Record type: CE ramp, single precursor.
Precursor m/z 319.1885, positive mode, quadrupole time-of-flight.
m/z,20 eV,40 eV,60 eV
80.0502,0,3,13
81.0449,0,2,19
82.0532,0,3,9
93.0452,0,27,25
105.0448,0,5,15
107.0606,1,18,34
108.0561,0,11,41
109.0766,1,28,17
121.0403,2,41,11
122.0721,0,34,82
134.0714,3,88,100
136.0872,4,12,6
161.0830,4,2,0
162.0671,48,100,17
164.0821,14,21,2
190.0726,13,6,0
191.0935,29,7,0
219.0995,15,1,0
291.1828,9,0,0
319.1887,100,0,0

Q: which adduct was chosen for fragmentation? [M+H]+. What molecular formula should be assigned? C15H22N6O2. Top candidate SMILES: COCCC1(C)CN(C(=O)c2nnn(-c3ccn(C)n3)c2C)C1.
